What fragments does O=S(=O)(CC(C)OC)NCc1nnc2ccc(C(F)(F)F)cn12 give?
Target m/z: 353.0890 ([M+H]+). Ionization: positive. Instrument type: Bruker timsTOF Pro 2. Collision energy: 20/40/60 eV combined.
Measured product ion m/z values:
126.0153  44
141.0264  26
146.0214  203
152.0308  32
172.0369  27
188.0434  129 = C7H5F3N3+
200.0434  999 = C8H5F3N3+
215.0540  21 = C8H6F3N4+
217.0696  27 = C8H8F3N4+
321.0627  85 = C11H12F3N4O2S+
353.0893  286 = C12H16F3N4O3S+
Ion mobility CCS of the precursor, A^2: 173.0
